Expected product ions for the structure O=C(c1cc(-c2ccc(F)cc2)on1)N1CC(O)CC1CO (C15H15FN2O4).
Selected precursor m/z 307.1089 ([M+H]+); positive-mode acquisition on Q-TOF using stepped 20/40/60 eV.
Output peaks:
<mz_array>80.049 82.065 95.029 100.076 107.029 109.046 123.025 126.056 132.037 134.041 146.040 190.031 271.087 289.098 307.109</mz_array>
<intensity_array>7 25 33 23 16 5 91 5 4 36 5 62 5 100 54</intensity_array>
<ann>"C5H6N+" "C5H8N+" "C6H4F+" "C5H10NO+" "" "C7H6F+" "" "" "" "C8H5FN+" "C9H5FN+" "C10H5FNO2+" "C15H12FN2O2+" "C15H14FN2O3+" "C15H16FN2O4+"</ann>
